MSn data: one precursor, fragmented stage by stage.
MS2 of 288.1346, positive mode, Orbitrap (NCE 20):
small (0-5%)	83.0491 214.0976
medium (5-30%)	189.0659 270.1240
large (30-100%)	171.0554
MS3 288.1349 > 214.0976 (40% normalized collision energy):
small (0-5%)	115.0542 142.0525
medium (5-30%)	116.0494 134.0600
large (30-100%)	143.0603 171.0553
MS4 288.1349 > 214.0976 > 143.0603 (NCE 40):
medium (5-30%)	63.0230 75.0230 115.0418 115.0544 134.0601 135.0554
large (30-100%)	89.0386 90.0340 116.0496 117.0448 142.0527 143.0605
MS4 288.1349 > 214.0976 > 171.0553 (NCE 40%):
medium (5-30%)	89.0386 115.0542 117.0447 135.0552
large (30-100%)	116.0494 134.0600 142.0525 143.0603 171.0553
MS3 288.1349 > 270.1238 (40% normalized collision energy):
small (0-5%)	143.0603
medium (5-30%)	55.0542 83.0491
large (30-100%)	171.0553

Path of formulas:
C15H18N3O3+ -(C3H6O2)-> C12H12N3O+ -(C3H5NO)-> C9H7N2+
C15H18N3O3+ -(C3H6O2)-> C12H12N3O+ -(C2H5N)-> C10H7N2O+
C15H18N3O3+ -(H2O)-> C15H16N3O2+
{"adduct": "[M+H]+", "formula": "C15H17N3O3", "smiles": "CC(NC(=O)c1ccc(-n2cccn2)cc1)C(C)C(=O)O"}
